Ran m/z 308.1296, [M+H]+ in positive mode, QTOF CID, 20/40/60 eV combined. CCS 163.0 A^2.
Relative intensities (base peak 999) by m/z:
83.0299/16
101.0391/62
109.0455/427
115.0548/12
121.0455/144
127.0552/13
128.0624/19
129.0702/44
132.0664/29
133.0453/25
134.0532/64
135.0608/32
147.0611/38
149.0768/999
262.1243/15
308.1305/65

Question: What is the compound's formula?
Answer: C16H18FNO4
Question: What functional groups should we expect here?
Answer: carboxylic acid, amide, benzene ring, morpholine, aryl fluoride
Question: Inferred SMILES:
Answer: c1(F)cccc(C2(C(=O)N3CCOC(C(=O)O)C3)CCC2)c1
